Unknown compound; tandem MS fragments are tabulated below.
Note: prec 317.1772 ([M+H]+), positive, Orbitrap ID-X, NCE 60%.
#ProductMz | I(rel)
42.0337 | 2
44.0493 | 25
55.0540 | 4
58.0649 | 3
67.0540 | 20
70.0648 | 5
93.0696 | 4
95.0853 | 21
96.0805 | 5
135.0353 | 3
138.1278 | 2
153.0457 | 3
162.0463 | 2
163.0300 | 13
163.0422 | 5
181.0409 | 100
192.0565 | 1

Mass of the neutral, [M+H]+ basis: 317.1772 - 1.0073 = 316.1699 Da
Filtering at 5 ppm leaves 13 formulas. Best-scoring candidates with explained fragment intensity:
C17H21FN4O -0.1 ppm, 54%
C19H25ClN2 -2.2 ppm, 42%
C20H20N4 +3.6 ppm, 45%
C14H22F2N4O2 -3.7 ppm, 45%
C10H18F2N10 +4.8 ppm, 43%
C20H20N4 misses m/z 135.0353; C17H21FN4O gets it as C7H4FN2+.
The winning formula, C17H21FN4O, shows a -0.1 ppm deviation and RDBE 9.
Product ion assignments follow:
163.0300 C8H4FN2O+, loss of C9H18N2
135.0353 C7H4FN2+, loss of C10H18N2O
96.0805 C6H10N+, loss of C11H12FN3O
95.0853 C7H11+, loss of C10H11FN4O
93.0696 C7H9+, loss of C10H13FN4O
70.0648 C4H8N+, loss of C13H14FN3O; pyrrolinium (proline/pyrrolidine immonium)
67.0540 C5H7+, loss of C12H15FN4O
55.0540 C4H7+, loss of C13H15FN4O
44.0493 C2H6N+, loss of C15H16FN3O
Parts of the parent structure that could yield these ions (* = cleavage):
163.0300 *C(=O)c1cc(F)cc2[nH]cnc12
135.0353 *c1cc(F)cc2[nH]cnc12
96.0805 *C1(*)CCN(C)CC1
We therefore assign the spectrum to CN1CCC2(CCCN2C(=O)c2cc(F)cc3[nH]cnc23)CC1, a compound of formula C17H21FN4O.
